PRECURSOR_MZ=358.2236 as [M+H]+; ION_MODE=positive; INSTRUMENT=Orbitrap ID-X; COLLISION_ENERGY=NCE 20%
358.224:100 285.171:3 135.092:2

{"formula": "C19H27N5O2", "groups": "amide; nitrile; piperidine; pyrimidine", "smiles": "CCc1nc(C#N)cc(N2CCC(C3CCC(C(=O)N(C)C)O3)CC2)n1"}
